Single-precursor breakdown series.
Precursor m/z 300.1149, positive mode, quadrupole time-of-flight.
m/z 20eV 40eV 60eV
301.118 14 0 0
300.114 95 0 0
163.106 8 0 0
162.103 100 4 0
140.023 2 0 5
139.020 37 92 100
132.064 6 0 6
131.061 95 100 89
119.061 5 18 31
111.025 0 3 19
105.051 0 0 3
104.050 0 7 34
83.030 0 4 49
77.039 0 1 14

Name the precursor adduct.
[M+H]+
Which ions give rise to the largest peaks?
139.020 C7H4FO2+; 111.025 C6H4FO+; 83.030 C5H4F+
Assigned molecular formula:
C16H14FN3O2
Elucidated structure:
CN(Cc1nc2ccccc2[nH]1)C(=O)c1ccc(O)cc1F
